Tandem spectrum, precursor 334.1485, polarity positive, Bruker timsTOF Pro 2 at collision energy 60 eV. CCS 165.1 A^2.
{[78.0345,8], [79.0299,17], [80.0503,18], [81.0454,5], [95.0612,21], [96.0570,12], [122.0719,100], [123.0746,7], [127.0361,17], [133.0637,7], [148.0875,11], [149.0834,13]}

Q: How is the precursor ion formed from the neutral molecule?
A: [M+H]+
Q: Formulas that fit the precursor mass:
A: C16H17F2N5O (+3.3 ppm), C17H26Cl2FN (-4.2 ppm), C10H20ClN9O2 (-4.9 ppm); 44 CHNOPSFCl formulas within 10 ppm
Q: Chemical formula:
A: C16H17F2N5O
Q: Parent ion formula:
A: C16H18F2N5O+
Q: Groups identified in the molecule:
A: urea; benzene ring; piperazine; pyrimidine; aryl fluoride
Q: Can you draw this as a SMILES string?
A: O=C(NCc1cc(F)ccc1F)N1CCN(c2ncccn2)CC1
